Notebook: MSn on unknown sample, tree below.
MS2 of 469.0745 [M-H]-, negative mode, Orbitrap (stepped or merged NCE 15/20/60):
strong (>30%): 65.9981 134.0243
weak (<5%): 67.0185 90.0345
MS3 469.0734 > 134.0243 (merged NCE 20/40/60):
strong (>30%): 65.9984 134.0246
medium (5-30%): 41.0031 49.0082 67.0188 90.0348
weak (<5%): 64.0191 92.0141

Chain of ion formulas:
C20H11F6N4O3- -(C13H7F6N3O)-> C7H4NO2-
formula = C20H12F6N4O3
smiles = O=C(Nc1cnn(Cc2ccc(C(F)(F)F)cc2C(F)(F)F)c1)c1cc(-c2ccco2)on1
name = Ceapin-A7
